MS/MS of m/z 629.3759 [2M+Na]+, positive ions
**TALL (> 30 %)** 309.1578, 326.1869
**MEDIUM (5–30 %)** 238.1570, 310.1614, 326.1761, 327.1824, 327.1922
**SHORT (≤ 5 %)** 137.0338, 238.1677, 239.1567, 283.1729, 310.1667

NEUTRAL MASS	303.1947
FORMULA	C17H25N3O2
FRAGMENTS	309.1578 C17H22N2NaO2+, 238.1570 C15H21NNa+, 137.0338 C6H5N2O2+
RDBE	7
SMILES	Cc1cccc(C2(CNC(C)C(=O)NC(N)=O)CCCC2)c1
NAME	[2-({[1-(3-methylphenyl)cyclopentyl]methyl}amino)propanoyl]urea
INSTRUMENT	Bruker timsTOF Pro 2
COLLISION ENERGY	40 eV
CCS	273.6
